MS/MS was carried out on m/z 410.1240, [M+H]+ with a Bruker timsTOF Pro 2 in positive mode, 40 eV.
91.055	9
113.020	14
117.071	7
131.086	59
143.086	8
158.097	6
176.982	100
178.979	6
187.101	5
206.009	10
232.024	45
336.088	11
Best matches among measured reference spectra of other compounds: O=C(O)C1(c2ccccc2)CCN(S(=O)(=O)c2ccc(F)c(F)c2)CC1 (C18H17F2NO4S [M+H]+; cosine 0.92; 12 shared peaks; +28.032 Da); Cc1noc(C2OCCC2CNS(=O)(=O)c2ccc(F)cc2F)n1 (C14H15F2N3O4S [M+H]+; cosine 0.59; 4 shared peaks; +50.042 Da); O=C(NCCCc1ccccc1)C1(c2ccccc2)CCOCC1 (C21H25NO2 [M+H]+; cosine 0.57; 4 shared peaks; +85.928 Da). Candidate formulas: C20H21F2NO4S (+1.9 ppm), C15H16FN7O6 (+5.2 ppm), C14H26F3NO5S2 (-9.1 ppm); 172 CHNOPSFCl formulas within 10 ppm. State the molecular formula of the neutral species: C20H21F2NO4S. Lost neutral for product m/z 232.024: C11H14O2. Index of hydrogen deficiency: 10. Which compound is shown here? ethyl 1-(3,4-difluorobenzenesulfonyl)-4-phenylpiperidine-4-carboxylate. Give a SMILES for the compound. O=S(=O)(c1ccc(F)c(F)c1)N1CCC(C(=O)OCC)(c2ccccc2)CC1.
